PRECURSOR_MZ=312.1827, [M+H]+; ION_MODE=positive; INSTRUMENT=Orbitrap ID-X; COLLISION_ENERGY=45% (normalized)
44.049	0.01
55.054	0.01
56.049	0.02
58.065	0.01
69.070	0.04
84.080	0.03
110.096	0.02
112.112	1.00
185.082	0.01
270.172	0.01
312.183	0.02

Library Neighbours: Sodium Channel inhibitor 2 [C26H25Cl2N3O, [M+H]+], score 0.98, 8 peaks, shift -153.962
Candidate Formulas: C17H21N5O (+2.6 ppm), C13H26FNO6 (+3.2 ppm), C13H29NO5S (-3.9 ppm), C17H29NS2 (+4.1 ppm), C11H23F2N5O3 (-4.7 ppm); 11 CHNOPSFCl formulas within 5 ppm
Formula: C17H21N5O
Precursor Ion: C17H22N5O+
Fragments: 112.112 C7H14N+; 69.070 C5H9+
Diagnostic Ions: 84.080 = tetrahydropyridinium (piperidine type)
Smiles: C1CCCN(CCn2nc(-c3noc(C)n3)c3ccccc32)C1
Name: 3-(5-METHYL-1,2,4-OXADIAZOL-3-YL)-1-[2-(PIPERIDIN-1-YL)ETHYL]-1H-INDAZOLE
